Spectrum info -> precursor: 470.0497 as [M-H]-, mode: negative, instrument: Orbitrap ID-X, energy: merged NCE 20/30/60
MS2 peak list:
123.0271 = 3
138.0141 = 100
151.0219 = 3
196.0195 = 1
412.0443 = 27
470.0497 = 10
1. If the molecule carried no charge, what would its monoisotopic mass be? 471.0586
2. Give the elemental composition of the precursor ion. C21H16F4NO3S2-
3. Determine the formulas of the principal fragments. 412.0443 C19H14F4NOS2-, 138.0141 C7H6OS-, 123.0271 C7H7S-
4. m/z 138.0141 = C7H6OS-
5. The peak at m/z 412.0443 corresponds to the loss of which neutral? C2H2O2
6. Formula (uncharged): C21H17F4NO3S2
7. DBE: 12
8. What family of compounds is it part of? Benzene and substituted derivatives / Phenoxyacetic acid derivatives
9. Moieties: carboxylic acid; thioether; benzene ring; thiazole; trifluoromethyl; aryl fluoride
10. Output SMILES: Cc1cc(SCc2sc(-c3ccc(C(F)(F)F)c(F)c3)nc2C)ccc1OCC(=O)O
